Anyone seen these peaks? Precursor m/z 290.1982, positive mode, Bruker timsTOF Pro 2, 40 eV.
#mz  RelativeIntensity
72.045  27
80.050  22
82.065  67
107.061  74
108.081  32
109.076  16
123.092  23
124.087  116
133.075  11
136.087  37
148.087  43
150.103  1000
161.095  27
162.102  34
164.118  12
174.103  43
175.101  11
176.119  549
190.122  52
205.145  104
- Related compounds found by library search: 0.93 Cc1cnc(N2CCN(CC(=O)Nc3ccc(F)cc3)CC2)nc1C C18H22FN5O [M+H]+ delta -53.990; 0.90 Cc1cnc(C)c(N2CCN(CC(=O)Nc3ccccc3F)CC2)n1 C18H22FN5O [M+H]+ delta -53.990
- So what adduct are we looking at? [M+H]+
- Monoisotopic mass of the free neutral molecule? 289.1903
- Formulas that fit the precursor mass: C12H24FN5O2 (-1.7 ppm), C15H23N5O (+2.3 ppm), C13H28N3O2P (-3.4 ppm); 8 CHNOPSFCl formulas within 10 ppm
- Anyone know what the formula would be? C15H23N5O
- What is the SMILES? C=CCNC(=O)CN1CCN(c2ncc(C)c(C)n2)CC1
